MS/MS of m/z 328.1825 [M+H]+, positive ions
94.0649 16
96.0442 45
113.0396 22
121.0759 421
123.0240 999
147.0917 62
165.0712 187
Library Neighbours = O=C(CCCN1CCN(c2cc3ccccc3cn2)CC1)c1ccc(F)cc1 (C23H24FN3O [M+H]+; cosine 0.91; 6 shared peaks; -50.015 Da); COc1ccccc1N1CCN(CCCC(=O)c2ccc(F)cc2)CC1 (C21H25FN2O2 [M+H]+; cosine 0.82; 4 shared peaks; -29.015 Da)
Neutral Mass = 327.1747
Candidate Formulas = C11H24ClF2N7 (+0.8 ppm), C19H22FN3O (+1.6 ppm), C11H29N5O2S2 (-3.2 ppm), C18H27ClFNO (-4.0 ppm), C11H21N9O3 (-4.6 ppm); 14 CHNOPSFCl formulas within 5 ppm
Formula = C19H22FN3O
Fragments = 165.0712 C10H10FO+; 123.0240 C7H4FO+; 121.0759 C7H9N2+
Rdbe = 10
Smiles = O=C(CCCN1CCN(c2ccccn2)CC1)c1ccc(F)cc1
Name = Azaperone
Instrument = Orbitrap ID-X
Collision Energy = NCE 60%
